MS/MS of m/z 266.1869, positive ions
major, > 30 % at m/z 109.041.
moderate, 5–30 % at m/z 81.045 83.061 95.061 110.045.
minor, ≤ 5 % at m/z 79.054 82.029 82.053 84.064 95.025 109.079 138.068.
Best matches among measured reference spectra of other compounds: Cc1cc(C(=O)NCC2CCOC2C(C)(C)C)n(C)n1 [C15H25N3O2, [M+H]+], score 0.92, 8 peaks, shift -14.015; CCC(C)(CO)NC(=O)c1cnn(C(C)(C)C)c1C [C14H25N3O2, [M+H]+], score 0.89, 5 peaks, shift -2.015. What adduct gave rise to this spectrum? [M+H]+. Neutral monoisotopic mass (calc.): 265.1790. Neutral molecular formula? C14H23N3O2. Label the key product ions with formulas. 138.068 C6H8N3O+, 109.041 C5H5N2O+, 83.061 C4H7N2+, 82.053 C4H6N2+, 81.045 C4H5N2+. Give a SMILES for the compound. Cn1nccc1C(=O)NCC1CCOC1C(C)(C)C. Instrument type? Bruker timsTOF Pro 2. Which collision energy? 60 eV. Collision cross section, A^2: 170.0.
